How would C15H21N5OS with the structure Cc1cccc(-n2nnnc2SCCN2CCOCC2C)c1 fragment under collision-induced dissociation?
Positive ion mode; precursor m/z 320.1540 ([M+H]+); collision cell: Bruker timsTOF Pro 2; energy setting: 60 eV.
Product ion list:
BIG PEAKS (30-100%) | 114.0916 [C6H12NO+]
MID-SIZE PEAKS (5-30%) | 70.0654 [C4H8N+],100.0759 [C5H10NO+],128.1071 [C7H14NO+]
SMALL PEAKS (0-5%) | 77.0386 [C6H5+],79.0543 [C6H7+],82.0653 [C5H8N+]
Ion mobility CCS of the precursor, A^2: 175.5
